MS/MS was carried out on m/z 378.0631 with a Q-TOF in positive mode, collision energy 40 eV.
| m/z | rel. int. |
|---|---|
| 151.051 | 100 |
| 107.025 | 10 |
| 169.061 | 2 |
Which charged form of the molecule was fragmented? [M+H]+. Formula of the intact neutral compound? C15H12ClF4N3O2. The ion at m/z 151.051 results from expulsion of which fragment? C8H6ClF4N. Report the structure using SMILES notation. O=C(NC(c1ccc(F)c(Cl)c1)C(F)(F)F)c1cn2c(n1)COCC2.
